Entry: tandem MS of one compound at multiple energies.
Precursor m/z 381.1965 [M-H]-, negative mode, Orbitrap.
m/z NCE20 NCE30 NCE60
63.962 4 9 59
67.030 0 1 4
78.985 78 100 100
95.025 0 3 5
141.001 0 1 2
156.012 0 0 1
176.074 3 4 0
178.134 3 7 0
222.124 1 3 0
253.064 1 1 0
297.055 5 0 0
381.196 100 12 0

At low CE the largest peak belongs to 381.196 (C18H29N4O3S-); by high CE, 78.985 (CH3O2S-) is largest.
Question: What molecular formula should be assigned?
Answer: C18H30N4O3S
Question: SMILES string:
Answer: Cn1cc(NC(=O)N2CCCC(CS(C)(=O)=O)C2)c(C2CCCCC2)n1
